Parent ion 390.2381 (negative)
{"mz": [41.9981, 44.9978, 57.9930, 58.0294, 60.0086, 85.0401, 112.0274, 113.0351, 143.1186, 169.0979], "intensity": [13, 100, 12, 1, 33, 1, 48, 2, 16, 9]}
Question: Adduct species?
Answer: [M-H]-
Question: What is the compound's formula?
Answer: C21H33N3O4
Question: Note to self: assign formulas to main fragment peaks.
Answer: 112.0274 C4H4N2O2-; 60.0086 CH2NO2-; 44.9978 CHO2-
Question: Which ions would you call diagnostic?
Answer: 41.9981 = cyanate
Question: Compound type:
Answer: Organic acids and derivatives > Peptidomimetics > Hybrid peptides
Question: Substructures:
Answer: amide, benzene ring
Question: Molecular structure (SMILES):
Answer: CNC(=O)C(NC(=O)C(CCCc1ccccc1)C(C)N(O)C=O)C(C)(C)C
Question: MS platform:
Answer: Orbitrap ID-X
Question: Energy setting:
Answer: NCE 60
